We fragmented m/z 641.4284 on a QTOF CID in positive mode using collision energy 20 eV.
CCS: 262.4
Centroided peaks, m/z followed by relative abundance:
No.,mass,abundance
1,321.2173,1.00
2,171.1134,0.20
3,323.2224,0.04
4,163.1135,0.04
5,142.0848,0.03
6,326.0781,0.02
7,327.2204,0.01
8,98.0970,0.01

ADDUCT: [2M+H]+
FORMULA: C18H28N2O3
PRECURSOR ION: C36H57N4O6+
FRAGMENTS: 321.2173 C18H29N2O3+, 171.1134 C8H15N2O2+, 163.1135 C11H15O+
GROUPS: alcohol, urea, benzene ring, piperidine
SMILES: CCCOc1ccc(CNC(=O)N2CCCC(CO)C2)c(C)c1
